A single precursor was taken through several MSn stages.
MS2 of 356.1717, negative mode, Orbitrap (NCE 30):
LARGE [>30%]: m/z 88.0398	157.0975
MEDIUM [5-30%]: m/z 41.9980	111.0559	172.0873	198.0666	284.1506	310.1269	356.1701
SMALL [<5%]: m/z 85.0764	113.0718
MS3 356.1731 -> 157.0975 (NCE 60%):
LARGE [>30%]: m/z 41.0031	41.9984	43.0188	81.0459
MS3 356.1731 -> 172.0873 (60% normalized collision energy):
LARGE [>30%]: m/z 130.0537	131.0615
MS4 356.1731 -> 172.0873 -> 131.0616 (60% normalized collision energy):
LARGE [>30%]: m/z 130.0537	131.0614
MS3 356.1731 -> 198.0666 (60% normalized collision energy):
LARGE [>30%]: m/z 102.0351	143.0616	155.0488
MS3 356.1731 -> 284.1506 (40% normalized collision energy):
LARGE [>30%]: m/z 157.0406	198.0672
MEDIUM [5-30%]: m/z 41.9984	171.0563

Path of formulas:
C18H22N5O3- -(C11H9N3O)-> C7H13N2O2-
C18H22N5O3- -(C8H12N2O3)-> C10H10N3- -(C2H3N)-> C8H7N2-
C18H22N5O3- -(C7H14N2O2)-> C11H8N3O-
C18H22N5O3- -(C3H4O2)-> C15H18N5O-
1. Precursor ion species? [M-H]-
2. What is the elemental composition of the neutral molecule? C18H23N5O3
3. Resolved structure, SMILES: Cc1ccn(-c2ccccc2NC(=O)N2CCN(C(=O)C(C)O)CC2)n1
